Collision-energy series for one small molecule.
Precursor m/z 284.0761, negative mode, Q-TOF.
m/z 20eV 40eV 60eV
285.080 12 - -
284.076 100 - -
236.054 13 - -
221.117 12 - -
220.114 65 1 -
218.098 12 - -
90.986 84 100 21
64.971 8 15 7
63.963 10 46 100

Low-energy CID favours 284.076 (C13H15FNO3S-), whereas high-energy CID favours 63.963 (O2S-).
{"adduct": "[M-H]-", "fragments": "236.054 C12H11FNOS-, 220.114 C13H15FNO-, 218.098 C13H13FNO-, 90.986 C2H3O2S-, 64.971 HO2S-, 63.963 O2S-", "formula": "C13H16FNO3S", "name": "N-[(4-fluoro-3-methylphenyl)methyl]-1,1-dioxo-1lambda6-thiolane-3-carboxamide", "smiles": "Cc1cc(CNC(=O)C2CCS(=O)(=O)C2)ccc1F"}
